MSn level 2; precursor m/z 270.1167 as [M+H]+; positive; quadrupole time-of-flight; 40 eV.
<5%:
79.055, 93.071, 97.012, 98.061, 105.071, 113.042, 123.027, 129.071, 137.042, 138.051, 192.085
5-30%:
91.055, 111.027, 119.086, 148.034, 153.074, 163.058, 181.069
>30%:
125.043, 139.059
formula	C13H19NO3S
groups	carboxylic acid; amide; thiophene
smiles	Cc1cc(CCCC(=O)NCCC(=O)O)c(C)s1
name	3-[4-(2,5-dimethylthiophen-3-yl)butanamido]propanoic acid
